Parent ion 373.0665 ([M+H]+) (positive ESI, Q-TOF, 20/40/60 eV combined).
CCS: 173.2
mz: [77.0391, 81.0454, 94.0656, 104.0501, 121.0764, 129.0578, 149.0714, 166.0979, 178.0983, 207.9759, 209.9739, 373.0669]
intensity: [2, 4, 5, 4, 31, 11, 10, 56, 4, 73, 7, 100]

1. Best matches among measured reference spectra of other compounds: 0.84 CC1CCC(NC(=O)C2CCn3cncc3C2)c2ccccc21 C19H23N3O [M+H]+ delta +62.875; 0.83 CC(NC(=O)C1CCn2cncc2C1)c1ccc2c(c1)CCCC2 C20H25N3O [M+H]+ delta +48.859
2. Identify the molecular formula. C17H17BrN4O
3. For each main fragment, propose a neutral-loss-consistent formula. 207.9759 C9H7BrN+; 166.0979 C8H12N3O+; 121.0764 C7H9N2+
4. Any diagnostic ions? 77.0391 = phenyl
5. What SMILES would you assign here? c1ncn2c1CC(C(=O)NCc1cc3cc(Br)ccc3[nH]1)CC2
